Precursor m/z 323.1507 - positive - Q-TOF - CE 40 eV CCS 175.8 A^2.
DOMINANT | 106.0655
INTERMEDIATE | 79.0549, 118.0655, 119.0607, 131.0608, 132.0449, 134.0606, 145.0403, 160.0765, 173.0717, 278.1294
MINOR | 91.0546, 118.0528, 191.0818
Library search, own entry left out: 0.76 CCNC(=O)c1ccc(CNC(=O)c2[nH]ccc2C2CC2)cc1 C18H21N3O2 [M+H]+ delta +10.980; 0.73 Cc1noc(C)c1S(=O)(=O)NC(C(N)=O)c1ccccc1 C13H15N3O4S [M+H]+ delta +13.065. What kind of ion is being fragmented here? [M+H]+. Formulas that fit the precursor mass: C18H18N4O2 (+1.4 ppm), C15H24F2O3S (+6.2 ppm), C16H28Cl2O2 (-10.0 ppm); 41 CHNOPSFCl formulas within 10 ppm. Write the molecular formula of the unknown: C18H18N4O2. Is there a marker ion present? 91.0546 = benzyl/tropylium. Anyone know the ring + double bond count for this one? 12. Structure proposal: NC(=O)C(NC(=O)CCn1cnc2ccccc21)c1ccccc1.
